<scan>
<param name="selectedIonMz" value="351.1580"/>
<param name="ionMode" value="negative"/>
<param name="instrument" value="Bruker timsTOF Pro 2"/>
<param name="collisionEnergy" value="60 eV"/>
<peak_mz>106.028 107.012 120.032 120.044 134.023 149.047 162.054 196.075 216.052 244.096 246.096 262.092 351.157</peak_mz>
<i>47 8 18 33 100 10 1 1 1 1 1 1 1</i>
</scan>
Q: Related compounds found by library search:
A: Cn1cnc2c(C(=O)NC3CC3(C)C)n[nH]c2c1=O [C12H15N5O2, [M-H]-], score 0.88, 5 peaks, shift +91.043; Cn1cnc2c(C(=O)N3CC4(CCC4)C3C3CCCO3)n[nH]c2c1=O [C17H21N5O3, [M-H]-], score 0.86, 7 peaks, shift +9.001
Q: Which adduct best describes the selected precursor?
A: [M-H]-
Q: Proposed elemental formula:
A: C18H20N6O2
Q: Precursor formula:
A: C18H19N6O2-
Q: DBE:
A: 12
Q: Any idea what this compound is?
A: 6-methyl-3-[(2S)-2-[2-(pyridin-2-yl)ethyl]pyrrolidine-1-carbonyl]-1H,6H,7H-pyrazolo[4,3-d]pyrimidin-7-one
Q: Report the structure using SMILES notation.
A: Cn1cnc2c(C(=O)N3CCCC3CCc3ccccn3)n[nH]c2c1=O
